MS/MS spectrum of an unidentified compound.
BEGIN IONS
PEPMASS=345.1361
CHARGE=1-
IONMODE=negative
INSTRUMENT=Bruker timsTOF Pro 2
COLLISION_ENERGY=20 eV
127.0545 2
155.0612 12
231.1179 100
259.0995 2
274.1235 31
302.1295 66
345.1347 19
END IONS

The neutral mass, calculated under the [M-H]- assumption, is 345.1361 + 1.0073 = 346.1434 Da.
10 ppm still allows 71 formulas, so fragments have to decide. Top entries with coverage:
C20H18N4O2 +1.2 ppm, 100%
C17H19FN4O3 -2.1 ppm, 100%
C10H16F2N10O2 +2.3 ppm, 100%
C18H23N2O3P -3.6 ppm, 100%
Equal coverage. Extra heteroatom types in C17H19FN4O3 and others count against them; C20H18N4O2 stands (+1.2 ppm, RDBE 14).
Consistent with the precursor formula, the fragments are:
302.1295 C19H16N3O-, loss of isocyanic acid (CHNO)
155.0612 C10H7N2-, loss of C10H10N2O2
Rough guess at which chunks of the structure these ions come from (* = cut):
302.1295 *C(C)(NC(=O)c1cnnc(-c2ccccc2)c1)c1ccccc1
155.0612 *c1cnnc(-c2ccccc2)c1
The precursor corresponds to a C20H18N4O2 species with structure CC(NC(=O)c1cnnc(-c2ccccc2)c1)(C(N)=O)c1ccccc1.
